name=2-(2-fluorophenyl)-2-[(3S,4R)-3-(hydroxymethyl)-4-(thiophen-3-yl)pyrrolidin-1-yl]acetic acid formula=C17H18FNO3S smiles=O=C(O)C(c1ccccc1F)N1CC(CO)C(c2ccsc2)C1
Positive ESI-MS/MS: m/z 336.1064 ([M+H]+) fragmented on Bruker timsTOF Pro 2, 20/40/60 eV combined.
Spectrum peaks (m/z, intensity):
strong: m/z 336.107
medium: m/z 77.039, 97.011, 97.045, 109.045, 123.027, 125.040, 136.056, 153.035, 182.062, 290.102
weak: m/z 124.056, 137.042, 149.040, 154.067, 184.079
CCS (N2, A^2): 174.2
